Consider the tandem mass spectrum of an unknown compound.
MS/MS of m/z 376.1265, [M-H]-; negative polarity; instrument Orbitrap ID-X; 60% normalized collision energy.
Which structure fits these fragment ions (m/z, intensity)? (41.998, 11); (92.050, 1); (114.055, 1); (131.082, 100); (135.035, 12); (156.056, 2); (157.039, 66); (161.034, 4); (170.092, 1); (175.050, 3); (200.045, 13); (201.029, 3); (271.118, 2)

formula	C16H19N5O6
smiles	NC(=O)NCCCC(NC(=O)Cn1c(=O)[nH]c2ccccc2c1=O)C(=O)O
